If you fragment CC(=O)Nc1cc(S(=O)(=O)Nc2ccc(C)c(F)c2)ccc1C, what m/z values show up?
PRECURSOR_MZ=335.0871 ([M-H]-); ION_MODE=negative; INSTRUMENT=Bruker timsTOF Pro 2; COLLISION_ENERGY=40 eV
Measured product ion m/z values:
Mz 105.0590 Int 174 <C7H7N->; Mz 123.0494 Int 57; Mz 124.0570 Int 148 <C7H7FN->; Mz 129.0589 Int 53 <C9H7N->; Mz 132.0456 Int 55 <C8H6NO->; Mz 147.0691 Int 999 <C9H9NO->; Mz 169.0207 Int 136; Mz 193.0210 Int 71; Mz 229.1153 Int 66; Mz 335.0877 Int 56 <C16H16FN2O3S->
